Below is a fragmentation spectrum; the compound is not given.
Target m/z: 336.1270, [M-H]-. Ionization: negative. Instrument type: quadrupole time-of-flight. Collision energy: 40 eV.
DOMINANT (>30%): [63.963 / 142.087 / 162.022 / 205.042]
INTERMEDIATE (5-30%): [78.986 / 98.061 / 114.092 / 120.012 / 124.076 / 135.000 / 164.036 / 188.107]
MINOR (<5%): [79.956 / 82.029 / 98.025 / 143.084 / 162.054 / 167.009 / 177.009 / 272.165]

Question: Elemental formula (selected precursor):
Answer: C17H22NO4S-
Question: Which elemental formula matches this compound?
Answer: C17H23NO4S
Question: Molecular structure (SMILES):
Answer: O=C(CS(=O)(=O)C1CCCc2ccccc21)NCC1CCCO1
